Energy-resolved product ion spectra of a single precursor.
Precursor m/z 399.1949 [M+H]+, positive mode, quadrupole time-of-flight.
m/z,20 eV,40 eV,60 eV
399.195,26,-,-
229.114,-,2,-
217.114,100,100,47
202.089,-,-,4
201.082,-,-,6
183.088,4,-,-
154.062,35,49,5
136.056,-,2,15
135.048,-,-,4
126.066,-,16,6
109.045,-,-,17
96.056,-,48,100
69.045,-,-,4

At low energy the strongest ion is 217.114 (C13H14FN2+), but at high energy 96.056 (C4H6N3+) outgrows it.
FRAGMENTS	217.114 C13H14FN2+, 154.062 C6H8N3O2+, 126.066 C5H8N3O+, 109.045 C7H6F+, 96.056 C4H6N3+
FORMULA	C20H23FN6O2
SMILES	Cn1cnnc1COCC(=O)N1CC(C)(C)C1c1nccn1-c1cccc(F)c1
